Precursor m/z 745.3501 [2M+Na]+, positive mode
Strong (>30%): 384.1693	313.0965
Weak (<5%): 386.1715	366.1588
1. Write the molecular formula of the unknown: C19H24FN3O3
2. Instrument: Bruker timsTOF Pro 2
3. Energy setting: 60 eV
4. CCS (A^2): 258.4
